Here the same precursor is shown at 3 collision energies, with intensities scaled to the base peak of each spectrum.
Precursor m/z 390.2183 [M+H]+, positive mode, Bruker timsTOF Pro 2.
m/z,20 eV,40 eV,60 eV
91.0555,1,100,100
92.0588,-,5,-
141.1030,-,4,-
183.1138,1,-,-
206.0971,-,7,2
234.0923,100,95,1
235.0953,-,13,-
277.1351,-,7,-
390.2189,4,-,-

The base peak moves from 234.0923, C16H12NO+, at the lowest energy to 91.0555, C7H7+, at the highest.
Main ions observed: 234.0923 C16H12NO+, 91.0555 C7H7+. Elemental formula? C24H27N3O2. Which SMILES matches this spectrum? CC(=O)N1CCN(C(=O)c2cn(Cc3ccccc3)c3ccccc23)C(C)(C)C1.
